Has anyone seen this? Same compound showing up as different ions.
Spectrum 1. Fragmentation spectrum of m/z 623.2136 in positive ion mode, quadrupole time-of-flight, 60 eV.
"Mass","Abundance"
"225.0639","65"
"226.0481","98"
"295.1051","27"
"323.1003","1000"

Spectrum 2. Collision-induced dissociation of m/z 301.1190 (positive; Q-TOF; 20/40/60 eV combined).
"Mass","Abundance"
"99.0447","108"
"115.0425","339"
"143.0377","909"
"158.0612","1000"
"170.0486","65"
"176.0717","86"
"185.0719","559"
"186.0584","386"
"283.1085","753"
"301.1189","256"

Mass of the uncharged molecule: 300.1122 from 623.2136 as [2M+Na]+; 300.1117 from 301.1190 as [M+H]+.
Molecular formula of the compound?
C16H16N2O4
Product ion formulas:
from the [2M+Na]+ precursor, 323.1003 C16H16N2NaO4+; 225.0639 C11H10N2NaO2+
What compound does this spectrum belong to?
1-{[(1-methoxyisoquinolin-3-yl)formamido]methyl}cyclopropane-1-carboxylic acid
Structure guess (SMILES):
N(CC1(C(=O)O)CC1)C(=O)c1cc2ccccc2c(OC)n1
